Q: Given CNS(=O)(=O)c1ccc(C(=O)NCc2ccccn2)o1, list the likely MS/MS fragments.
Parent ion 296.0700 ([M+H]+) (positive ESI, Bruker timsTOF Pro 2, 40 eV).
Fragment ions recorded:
65.0390 5
68.0501 12 = C4H6N+
78.0010 8 = CH4NOS+
92.0500 100 = C6H6N+
95.0134 3 = C5H3O2+
96.0450 12 = C5H6NO+
111.0081 8
124.0403 12 = C6H6NO2+
130.0660 6
155.0610 5 = C10H7N2+
188.0015 21 = C6H6NO4S+
199.0496 4 = C11H7N2O2+
Ion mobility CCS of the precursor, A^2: 170.3
